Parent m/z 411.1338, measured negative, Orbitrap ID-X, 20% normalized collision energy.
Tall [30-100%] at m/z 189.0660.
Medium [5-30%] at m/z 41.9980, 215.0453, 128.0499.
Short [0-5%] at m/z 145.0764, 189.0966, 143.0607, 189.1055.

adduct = [M-H]-
candidate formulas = C11H25N8O5PS (+1.1 ppm), C11H23F3N4O9 (-1.5 ppm), C25H20N2O4 (-3.0 ppm); 91 CHNOPSFCl formulas within 5 ppm
formula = C25H20N2O4
fragments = 215.0453 C11H7N2O3-, 189.0660 C10H9N2O2-, 41.9980 CNO-
smiles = N#Cc1ccc(C(CC(=O)O)NC(=O)OCC2c3ccccc3-c3ccccc32)cc1
